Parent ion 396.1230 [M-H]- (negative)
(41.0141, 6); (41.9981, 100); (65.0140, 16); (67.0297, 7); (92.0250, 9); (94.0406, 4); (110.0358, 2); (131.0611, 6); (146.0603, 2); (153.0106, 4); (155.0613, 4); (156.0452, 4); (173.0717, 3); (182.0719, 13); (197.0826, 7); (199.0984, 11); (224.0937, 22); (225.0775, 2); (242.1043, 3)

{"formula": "C20H20ClN5O2", "smiles": "NC(=O)c1cnc(NCCc2ccc(O)c(Cl)c2)nc1NCc1ccccc1", "instrument": "Orbitrap ID-X", "collision_energy": "NCE 60%"}
